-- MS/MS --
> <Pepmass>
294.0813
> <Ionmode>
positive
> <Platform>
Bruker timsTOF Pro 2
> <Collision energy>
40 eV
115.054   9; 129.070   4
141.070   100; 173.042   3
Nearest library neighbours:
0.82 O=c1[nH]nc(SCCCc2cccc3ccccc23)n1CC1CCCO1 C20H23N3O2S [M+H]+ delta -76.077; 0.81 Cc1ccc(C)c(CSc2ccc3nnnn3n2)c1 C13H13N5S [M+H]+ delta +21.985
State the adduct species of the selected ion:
[M+H]+
MolecularFormula:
C15H11N5S
Substructures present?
thioether; benzene ring
Can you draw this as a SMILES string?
c1cccc2c(CSc3ccc4nnnn4n3)cccc12
